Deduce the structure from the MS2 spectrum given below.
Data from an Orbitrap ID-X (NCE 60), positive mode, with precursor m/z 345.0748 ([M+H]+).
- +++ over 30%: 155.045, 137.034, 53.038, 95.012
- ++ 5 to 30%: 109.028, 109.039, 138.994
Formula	C16H13ClN4O3
Groups	amide; benzene ring; aryl chloride
Smiles	Cn1nc(C(=O)NCc2cc(-c3ccc(Cl)cc3)on2)ccc1=O
